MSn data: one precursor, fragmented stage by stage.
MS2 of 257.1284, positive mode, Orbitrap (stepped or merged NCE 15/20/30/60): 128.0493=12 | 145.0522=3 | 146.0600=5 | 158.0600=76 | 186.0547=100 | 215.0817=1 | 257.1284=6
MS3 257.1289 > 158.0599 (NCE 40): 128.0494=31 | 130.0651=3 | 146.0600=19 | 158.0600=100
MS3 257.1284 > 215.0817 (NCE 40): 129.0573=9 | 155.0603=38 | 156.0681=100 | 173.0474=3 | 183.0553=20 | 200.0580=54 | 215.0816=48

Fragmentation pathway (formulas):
C15H17N2O2+ -(C5H9NO)-> C10H8NO+
C15H17N2O2+ -(C3H6)-> C12H11N2O2+
Adduct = [M+H]+
Formula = C15H16N2O2
Smiles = c1ccnc2c(OCC(=O)N3CC(C)C3)cccc12
